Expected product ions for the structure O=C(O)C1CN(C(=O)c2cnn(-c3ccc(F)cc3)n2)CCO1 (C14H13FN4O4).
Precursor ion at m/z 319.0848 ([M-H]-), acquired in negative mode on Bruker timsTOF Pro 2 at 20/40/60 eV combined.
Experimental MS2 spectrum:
110.0420 (46)  115.0305 (5)  135.0368 (45)  162.0470 (28) [C8H5FN3-]
231.0687 (9) [C11H8FN4O-]  275.0958 (20) [C13H12FN4O2-]  319.0852 (100) [C14H12FN4O4-]
